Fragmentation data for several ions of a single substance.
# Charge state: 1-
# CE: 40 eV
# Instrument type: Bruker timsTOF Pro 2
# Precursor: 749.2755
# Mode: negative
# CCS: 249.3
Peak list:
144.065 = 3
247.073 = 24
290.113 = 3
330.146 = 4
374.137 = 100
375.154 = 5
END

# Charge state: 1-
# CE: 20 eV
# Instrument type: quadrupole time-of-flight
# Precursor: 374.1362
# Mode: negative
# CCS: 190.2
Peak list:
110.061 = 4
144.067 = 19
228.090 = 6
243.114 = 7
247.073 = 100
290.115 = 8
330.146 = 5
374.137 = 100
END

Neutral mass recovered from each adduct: 375.1414 from 749.2755 as [2M-H]-, 375.1435 from 374.1362 as [M-H]-.
{"formula": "C18H21N3O6", "fragments": "from the [2M-H]- precursor, 374.137 C18H20N3O6-; 330.146 C17H20N3O4-; 144.065 C6H10NO3-", "smiles": "COc1ccc(-c2noc(CCC(=O)N3CCOC(CC(=O)O)C3)n2)cc1"}
